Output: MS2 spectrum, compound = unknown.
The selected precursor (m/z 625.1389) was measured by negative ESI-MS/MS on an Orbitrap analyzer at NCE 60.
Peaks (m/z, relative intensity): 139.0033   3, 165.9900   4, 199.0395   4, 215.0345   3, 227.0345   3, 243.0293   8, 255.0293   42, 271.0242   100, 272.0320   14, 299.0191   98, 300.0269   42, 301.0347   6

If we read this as [M-H]-, the neutral should be 625.1389 + 1.0073 = 626.1462 Da.
564 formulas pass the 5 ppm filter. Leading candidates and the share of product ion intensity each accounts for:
C25H20F6N8O5 +0.1 ppm, 100%
C29H24F2N4O10 +0.2 ppm, 100%
C27H30O17 -3.4 ppm, 100%
Parsimony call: C27H30O17 (-3.4 ppm, RDBE 13) beats C25H20F6N8O5, which covers the fragments equally but needs more heteroatom kinds.
What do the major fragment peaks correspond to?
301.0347 C15H9O7-, loss of C12H20O10
300.0269 C15H8O7-, loss of C12H21O10
299.0191 C15H7O7-, loss of C12H22O10
272.0320 C14H8O6-, loss of C13H21O11
271.0242 C14H7O6-, loss of C13H22O11
255.0293 C14H7O5-, loss of C13H22O12
Each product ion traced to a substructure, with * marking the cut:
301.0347 *Oc1c(-c2ccc(O)cc2)oc2c(O*)c(O)cc(O)c2c1=O
300.0269 *Oc1c(-c2ccc(O)cc2)oc2c(O*)c(O)cc(O)c2c1=O
299.0191 *Oc1c(-c2ccc(O)cc2)oc2c(O*)c(O)cc(O)c2c1=O
Assign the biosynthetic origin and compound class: Shikimates and Phenylpropanoids; Flavonoids
Reported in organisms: Rhodiola rosea
Answer: Linocinamarin; C27H30O17; O=c1c(OC2OC(CO)C(O)C(O)C2O)c(-c2ccc(O)cc2)oc2c(OC3OC(CO)C(O)C(O)C3O)c(O)cc(O)c12
